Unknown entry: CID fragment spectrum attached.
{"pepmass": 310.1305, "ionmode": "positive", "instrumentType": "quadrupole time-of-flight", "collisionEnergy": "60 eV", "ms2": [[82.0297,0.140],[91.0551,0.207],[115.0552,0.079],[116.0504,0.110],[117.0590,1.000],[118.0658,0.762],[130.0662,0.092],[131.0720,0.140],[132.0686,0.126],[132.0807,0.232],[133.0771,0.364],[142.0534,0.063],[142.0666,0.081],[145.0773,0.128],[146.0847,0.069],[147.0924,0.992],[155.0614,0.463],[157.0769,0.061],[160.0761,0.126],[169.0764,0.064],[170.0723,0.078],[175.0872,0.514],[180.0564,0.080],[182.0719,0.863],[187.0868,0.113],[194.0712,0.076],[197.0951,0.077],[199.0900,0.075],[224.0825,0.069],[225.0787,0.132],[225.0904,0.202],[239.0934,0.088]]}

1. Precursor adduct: [M+H]+
2. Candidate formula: C16H15N5O2
3. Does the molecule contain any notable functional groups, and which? lactam, aniline nitrogen, benzene ring, pyrimidine
4. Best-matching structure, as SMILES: Cc1noc2ncnc(Nc3ccc4c(c3)CCC(=O)N4C)c12
5. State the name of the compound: 1-methyl-6-({3-methyl-[1,2]oxazolo[5,4-d]pyrimidin-4-yl}amino)-1,2,3,4-tetrahydroquinolin-2-one
